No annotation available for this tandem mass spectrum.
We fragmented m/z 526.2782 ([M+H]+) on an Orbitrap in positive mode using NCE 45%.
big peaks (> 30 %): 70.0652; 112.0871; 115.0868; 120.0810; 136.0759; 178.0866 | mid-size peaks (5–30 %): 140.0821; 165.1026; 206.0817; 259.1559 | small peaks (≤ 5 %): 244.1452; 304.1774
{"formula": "C26H35N7O5", "smiles": "CC(=O)NC(Cc1ccc(O)cc1)C(=O)NC(CCCN=C(N)N)C(=O)NC(Cc1ccccc1)C(N)=O", "name": "DTP3"}
